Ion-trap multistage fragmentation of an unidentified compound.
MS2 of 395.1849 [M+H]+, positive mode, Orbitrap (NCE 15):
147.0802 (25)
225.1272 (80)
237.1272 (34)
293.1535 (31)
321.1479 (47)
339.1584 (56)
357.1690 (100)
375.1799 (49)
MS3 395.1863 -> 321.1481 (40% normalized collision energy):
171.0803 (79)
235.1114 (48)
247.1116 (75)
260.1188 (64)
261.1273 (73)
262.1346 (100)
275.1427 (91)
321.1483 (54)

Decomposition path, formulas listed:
C21H28FO6+ -(FH7O3)-> C21H21O3+
Which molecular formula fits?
C21H27FO6
What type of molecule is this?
Steroids and steroid derivatives / Hydroxysteroids
Any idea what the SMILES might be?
CC12C=CC(=O)C=C1CCC1C3CC(O)C(O)(C(=O)CO)C3(C)CC(O)C12F
Which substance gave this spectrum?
triamcinolone
